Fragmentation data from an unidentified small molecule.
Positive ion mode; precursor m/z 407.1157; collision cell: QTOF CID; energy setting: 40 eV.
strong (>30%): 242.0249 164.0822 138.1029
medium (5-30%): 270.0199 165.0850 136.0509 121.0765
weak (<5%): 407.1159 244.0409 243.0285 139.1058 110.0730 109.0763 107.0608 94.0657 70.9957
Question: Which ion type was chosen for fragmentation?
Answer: [M+H]+
Question: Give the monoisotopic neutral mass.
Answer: 406.1075
Question: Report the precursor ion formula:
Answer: C19H18F3N4OS+
Question: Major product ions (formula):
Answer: 242.0249 C11H7F3NS+, 164.0822 C8H10N3O+, 138.1029 C7H12N3+
Question: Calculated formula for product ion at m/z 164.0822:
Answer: C8H10N3O+
Question: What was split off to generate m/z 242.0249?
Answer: C8H11N3O
Question: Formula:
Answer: C19H17F3N4OS
Question: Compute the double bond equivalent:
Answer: 12
Question: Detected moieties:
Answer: amide; benzene ring; pyrazole; thiazole; trifluoromethyl
Question: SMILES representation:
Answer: Cn1nc2c(c1NC(=O)Cc1csc(-c3ccc(C(F)(F)F)cc3)n1)CCC2
Question: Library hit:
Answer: N-{2-methyl-2H,4H,5H,6H-cyclopenta[c]pyrazol-3-yl}-2-{2-[4-(trifluoromethyl)phenyl]-1,3-thiazol-4-yl}acetamide
